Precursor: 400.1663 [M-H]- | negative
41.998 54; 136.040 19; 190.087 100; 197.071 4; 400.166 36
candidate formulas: C21H27ClF3NO (+0.6 ppm), C24H23N3O3 (-0.9 ppm), C13H26ClF2N7O3 (-4.5 ppm); 52 CHNOPSFCl formulas within 5 ppm
formula: C24H23N3O3
fragments: 197.071 C12H9N2O-; 190.087 C11H12NO2-; 136.040 C7H6NO2-; 41.998 CNO-
smiles: O=C(Nc1ccc(CNC(=O)c2ccccc2OCC2CC2)cc1)c1ccncc1
instrument: Orbitrap ID-X
collision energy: NCE 30%
